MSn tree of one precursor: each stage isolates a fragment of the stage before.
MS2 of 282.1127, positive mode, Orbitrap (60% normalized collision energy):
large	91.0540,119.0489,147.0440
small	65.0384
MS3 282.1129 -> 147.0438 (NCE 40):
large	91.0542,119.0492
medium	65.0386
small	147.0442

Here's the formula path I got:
C17H16NO3+ -(C8H9NO)-> C9H7O2+
Adduct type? [M+H-H2O]+
Elemental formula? C17H17NO4
Classification: Phenylpropanoids and polyketides > Cinnamic acids and derivatives > Hydroxycinnamic acids and derivatives
Annotation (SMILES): O=C(C=Cc1ccc(O)cc1)NCC(O)c1ccc(O)cc1
Which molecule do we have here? N-trans-p-Coumaroyloctopamine
Where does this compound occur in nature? Solanum melongena
